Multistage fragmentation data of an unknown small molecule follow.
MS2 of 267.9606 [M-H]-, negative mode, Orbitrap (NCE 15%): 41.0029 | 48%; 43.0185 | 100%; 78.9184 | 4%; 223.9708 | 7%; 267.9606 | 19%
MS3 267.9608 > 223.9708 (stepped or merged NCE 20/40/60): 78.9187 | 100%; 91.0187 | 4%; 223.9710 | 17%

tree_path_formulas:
C10H7BrNO3- -(CO2)-> C9H7BrNO-
1. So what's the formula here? C10H8BrNO3
2. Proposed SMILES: O=C(O)C1CC(c2cccc(Br)c2)=NO1
